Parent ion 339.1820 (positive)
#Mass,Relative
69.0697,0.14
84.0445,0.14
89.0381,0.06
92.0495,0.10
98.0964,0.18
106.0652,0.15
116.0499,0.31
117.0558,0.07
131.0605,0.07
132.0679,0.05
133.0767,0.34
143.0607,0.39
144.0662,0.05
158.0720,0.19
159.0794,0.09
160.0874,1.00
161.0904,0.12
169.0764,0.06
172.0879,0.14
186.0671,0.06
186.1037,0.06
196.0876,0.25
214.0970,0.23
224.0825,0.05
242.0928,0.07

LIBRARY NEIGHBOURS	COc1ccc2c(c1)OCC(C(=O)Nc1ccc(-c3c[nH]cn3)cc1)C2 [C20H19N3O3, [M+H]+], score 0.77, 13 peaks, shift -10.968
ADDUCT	[M+H]+
CANDIDATE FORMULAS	C19H22N4O2 (+1.3 ppm), C16H23FN4O3 (-2.1 ppm), C18H27ClN2O2 (-4.1 ppm), C14H28FN2O4P (-6.9 ppm); 39 CHNOPSFCl formulas within 10 ppm
FORMULA	C19H22N4O2
SMILES	O=C(Nc1cccc(-c2ccn[nH]2)c1)C1CC(=O)N(C2CCCC2)C1
NAME	1-cyclopentyl-5-oxo-N-[3-(1H-pyrazol-5-yl)phenyl]pyrrolidine-3-carboxamide
INSTRUMENT	Bruker timsTOF Pro 2
COLLISION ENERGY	60 eV
CCS	179.1
